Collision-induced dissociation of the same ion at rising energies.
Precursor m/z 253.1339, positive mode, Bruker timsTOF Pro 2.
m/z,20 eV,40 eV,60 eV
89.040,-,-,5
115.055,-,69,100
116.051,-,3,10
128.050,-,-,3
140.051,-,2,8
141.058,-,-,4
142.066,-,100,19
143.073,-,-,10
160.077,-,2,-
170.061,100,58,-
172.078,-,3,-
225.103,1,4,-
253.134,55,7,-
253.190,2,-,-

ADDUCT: [M+H-NH3]+
FORMULA: C16H19N3O
SMILES: Cc1ccc2cc(C(=O)NCC3(CN)CC3)ccc2n1
